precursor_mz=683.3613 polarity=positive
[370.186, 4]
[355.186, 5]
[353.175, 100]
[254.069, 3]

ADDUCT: [2M+Na]+
NEUTRAL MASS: 330.1856
FORMULA: C18H23FN4O
PRECURSOR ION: C36H46F2N8NaO2+
SMILES: CC1CCCN(C(=O)NC(c2ccc(F)cc2)c2ccn(C)n2)C1
INSTRUMENT: Bruker timsTOF Pro 2
COLLISION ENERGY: 20/40/60 eV combined
CCS: 265.8
